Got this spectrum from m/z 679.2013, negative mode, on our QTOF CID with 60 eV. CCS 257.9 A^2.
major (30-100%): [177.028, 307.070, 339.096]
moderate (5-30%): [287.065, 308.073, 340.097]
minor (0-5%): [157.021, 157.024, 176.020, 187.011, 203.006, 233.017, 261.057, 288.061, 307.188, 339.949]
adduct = [2M-H]-
formula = C16H15F3N2O3
smiles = COC(Cc1ccccc1)C(=O)Nc1cc(C(F)(F)F)c[nH]c1=O
